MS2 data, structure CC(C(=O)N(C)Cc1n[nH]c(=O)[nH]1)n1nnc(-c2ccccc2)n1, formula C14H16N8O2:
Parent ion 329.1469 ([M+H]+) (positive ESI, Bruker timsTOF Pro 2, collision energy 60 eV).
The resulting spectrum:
**below 5%** 68.0500	82.0506	92.0506	95.0251	96.0690	105.0333	111.0766	118.0653	122.0719	127.0616	149.0593
**5-30%** 77.0391	83.0605	86.0356	112.0508	133.0763	139.0621
**above 30% of base peak** 98.0354	104.0500
Ion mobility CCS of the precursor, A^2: 173.6
